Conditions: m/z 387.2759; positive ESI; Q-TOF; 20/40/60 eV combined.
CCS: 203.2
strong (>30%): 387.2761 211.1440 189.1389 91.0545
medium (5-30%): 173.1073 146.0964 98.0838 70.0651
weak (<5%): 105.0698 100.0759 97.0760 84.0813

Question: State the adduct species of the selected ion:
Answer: [M+H]+
Question: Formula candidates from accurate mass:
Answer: C14H36ClFN8O (+0.4 ppm), C15H34N10S (-0.6 ppm), C22H34N4O2 (+1.2 ppm), C15H31FN10O (+5.2 ppm), C27H34N2 (-9.3 ppm); 26 CHNOPSFCl formulas within 10 ppm
Question: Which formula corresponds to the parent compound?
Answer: C22H34N4O2
Question: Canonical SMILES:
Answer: O=C(CN1CCN(Cc2ccccc2)CC1)N1CCCC1CN1CCOCC1
